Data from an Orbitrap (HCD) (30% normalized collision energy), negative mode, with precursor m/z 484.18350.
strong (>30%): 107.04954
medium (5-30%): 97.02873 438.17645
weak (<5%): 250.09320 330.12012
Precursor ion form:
[M+HCOO]-
MONOISOTOPIC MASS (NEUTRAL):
439.1856
What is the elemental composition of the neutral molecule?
C22H25N5O5
Identify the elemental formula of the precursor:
C23H26N5O7-
What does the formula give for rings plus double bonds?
13
Tentative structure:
Cc1ccccc1OCC(O)Cn1c(NCc2ccco2)nc2c1c(=O)n(C)c(=O)n2C
